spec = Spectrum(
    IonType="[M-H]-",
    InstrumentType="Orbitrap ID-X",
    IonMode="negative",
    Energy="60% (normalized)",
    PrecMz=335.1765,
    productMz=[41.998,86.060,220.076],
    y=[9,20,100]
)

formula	C21H24N2O2
diagnostic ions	41.998 = cyanate
rdbe	11
groups	amide, methoxy, benzene ring, indole
smiles	c1(C(CNC(=O)C(C)C)c2c[nH]c3ccccc23)ccc(OC)cc1
name	N-[2-(1H-indol-3-yl)-2-(4-methoxyphenyl)ethyl]-2-methylpropanamide
